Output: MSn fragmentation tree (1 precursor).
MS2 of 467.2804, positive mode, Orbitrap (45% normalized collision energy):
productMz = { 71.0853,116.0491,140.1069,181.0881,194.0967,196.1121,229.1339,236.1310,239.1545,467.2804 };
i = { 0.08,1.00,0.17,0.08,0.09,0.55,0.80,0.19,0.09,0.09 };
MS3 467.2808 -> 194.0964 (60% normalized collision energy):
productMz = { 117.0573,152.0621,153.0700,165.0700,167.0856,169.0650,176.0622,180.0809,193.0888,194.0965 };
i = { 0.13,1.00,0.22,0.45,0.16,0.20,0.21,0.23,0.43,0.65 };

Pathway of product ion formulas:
C30H35N4O+ -(C16H23N3O)-> C14H12N+
{"adduct": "[M+H]+", "formula": "C30H34N4O", "class": "Piperazines", "smiles": "N#Cc1ccc(CNC(=O)CCCCCN2CCN(c3ccccc3-c3ccccc3)CC2)cc1", "name": "4-(1,1'-Biphenyl)-2-yl-N-((4-cyanophenyl)methyl)-1-piperazinehexanamide"}
